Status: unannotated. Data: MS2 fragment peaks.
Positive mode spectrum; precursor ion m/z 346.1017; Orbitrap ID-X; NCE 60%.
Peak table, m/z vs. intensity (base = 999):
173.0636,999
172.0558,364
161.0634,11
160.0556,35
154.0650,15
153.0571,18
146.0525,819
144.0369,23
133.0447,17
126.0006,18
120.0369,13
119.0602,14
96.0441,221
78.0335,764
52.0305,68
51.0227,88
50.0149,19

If [M+H]+ is correct, the neutral compound is 346.1017 - 1.0073 = 345.0944 Da.
Searched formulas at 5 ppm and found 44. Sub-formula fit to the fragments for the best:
C17H16FN3O2S -0.9 ppm, 100%
C8H18F2N7O2PS -1.2 ppm, 100%
C14H14F3N3O4 +2.3 ppm, 99%
C10H13F2N9OS +3.6 ppm, 100%
C14H17F2N3O3S -4.2 ppm, 100%
C17H16FN3O2S or C10H13F2N9OS? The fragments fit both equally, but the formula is C17H16FN3O2S (-0.9 ppm, RDBE 11).
Peak-by-peak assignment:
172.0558 C11H7FN+, loss of C6H10N2O2S
160.0556 C10H7FN+, loss of C7H10N2O2S
78.0335 C5H4N+, loss of C12H13FN2O2S
Which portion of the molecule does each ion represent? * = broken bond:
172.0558 *Cc1cc(-c2ccccc2F)n(*)c1
160.0556 *c1cc(-c2ccccc2F)n(*)c1
78.0335 *c1cccnc1
Pretty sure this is Vonoprazan, C17H16FN3O2S, SMILES S(=O)(=O)(c1cccnc1)n1cc(CNC)cc1-c1ccccc1F.
Class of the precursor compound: Substituted pyrroles
